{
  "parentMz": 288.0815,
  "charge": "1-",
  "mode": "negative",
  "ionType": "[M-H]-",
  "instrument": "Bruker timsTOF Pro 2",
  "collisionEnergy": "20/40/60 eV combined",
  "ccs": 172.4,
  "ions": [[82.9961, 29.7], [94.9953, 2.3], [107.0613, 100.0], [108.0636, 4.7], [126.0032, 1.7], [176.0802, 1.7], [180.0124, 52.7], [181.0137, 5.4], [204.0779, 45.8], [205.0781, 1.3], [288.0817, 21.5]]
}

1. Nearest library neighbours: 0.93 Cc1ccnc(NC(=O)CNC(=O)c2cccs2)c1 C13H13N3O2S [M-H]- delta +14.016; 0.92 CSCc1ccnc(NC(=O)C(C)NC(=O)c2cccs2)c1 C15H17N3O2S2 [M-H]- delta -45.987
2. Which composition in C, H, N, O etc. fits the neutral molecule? C14H15N3O2S
3. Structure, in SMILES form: Cc1ccnc(NC(=O)C(C)NC(=O)c2cccs2)c1
4. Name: N-(4-methylpyridin-2-yl)-2-[(thiophen-2-yl)formamido]propanamide
